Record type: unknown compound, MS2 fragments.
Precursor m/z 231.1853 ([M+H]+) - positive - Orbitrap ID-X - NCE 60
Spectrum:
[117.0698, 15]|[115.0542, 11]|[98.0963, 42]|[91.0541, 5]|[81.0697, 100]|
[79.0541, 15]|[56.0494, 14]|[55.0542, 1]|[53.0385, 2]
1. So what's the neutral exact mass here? 230.1783
2. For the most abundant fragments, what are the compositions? 117.0698 C9H9+; 98.0963 C6H12N+; 81.0697 C6H9+; 79.0541 C6H7+; 56.0494 C3H6N+
3. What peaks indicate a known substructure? 91.0541 = benzyl/tropylium
4. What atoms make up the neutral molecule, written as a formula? C15H22N2
5. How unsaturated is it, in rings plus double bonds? 6
6. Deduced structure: c1ccccc1C1CC1NC1CCC(N)CC1
7. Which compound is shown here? Iadademstat
